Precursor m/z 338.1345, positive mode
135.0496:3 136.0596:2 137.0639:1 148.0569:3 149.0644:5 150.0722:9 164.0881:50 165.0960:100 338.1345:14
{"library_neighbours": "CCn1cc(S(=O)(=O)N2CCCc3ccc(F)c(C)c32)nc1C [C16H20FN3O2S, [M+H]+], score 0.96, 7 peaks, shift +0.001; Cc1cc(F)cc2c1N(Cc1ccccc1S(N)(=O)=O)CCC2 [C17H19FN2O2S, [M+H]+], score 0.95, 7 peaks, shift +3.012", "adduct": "[M+H]+", "candidate_formulas": "C16H20FN3O2S (+3.6 ppm), C14H28NO2PS2 (-8.0 ppm), C9H17F2N9OS (+8.1 ppm); 58 CHNOPSFCl formulas within 10 ppm", "formula": "C16H20FN3O2S", "smiles": "Cc1ccc(F)c2c1N(S(=O)(=O)c1cn(C(C)C)cn1)CCC2", "instrument": "Bruker timsTOF Pro 2", "collision_energy": "stepped 20/40/60 eV", "ccs": "174.0"}
